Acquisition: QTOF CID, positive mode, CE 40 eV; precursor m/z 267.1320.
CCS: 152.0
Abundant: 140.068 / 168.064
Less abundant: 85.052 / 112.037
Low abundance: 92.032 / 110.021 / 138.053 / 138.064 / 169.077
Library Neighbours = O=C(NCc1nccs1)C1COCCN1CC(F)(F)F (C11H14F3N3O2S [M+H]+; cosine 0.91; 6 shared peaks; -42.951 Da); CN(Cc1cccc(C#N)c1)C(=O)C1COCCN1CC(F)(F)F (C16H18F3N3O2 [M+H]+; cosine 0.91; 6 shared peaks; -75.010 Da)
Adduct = [M+H-H2O]+
Formula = C11H19F3N2O3
Smiles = CC(C)(O)CNC(=O)C1COCCN1CC(F)(F)F
